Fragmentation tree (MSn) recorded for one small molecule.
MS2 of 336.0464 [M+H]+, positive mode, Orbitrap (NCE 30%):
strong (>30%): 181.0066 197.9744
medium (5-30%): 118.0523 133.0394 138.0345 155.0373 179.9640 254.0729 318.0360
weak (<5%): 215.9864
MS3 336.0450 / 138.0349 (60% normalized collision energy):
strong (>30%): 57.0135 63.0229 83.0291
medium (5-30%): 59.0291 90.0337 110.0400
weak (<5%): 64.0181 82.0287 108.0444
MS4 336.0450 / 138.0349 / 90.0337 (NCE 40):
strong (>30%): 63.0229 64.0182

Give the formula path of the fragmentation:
C14H11FN3O4S+, minus C7H6N2O3S gives C7H5FNO+, minus CHFO gives C6H4N+
1. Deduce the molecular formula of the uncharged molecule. C14H10FN3O4S
2. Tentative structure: O=C(O)c1cc(F)ccc1NS(=O)(=O)c1c[nH]c2ncccc12
